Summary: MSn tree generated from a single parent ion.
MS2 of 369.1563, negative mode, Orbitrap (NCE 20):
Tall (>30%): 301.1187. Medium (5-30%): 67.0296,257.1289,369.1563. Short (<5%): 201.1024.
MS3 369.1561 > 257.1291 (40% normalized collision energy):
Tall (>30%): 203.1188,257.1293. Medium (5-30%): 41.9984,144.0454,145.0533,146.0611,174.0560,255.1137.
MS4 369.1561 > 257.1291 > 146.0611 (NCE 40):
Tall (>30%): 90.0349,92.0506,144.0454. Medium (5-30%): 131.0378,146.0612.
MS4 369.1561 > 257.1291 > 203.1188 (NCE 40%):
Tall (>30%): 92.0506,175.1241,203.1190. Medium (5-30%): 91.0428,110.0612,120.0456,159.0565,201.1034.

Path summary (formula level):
C19H21N4O4- -(C4H4N2O2)-> C15H17N2O2- -(C6H9NO)-> C9H8NO-
C19H21N4O4- -(C4H4N2O2)-> C15H17N2O2- -(C3H2O)-> C12H15N2O-
Q: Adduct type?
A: [M-H]-
Q: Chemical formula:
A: C19H22N4O4
Q: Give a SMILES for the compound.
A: O=C(CCn1ccnc1)Nc1cccc(C(=O)N2CCCCC2C(=O)O)c1
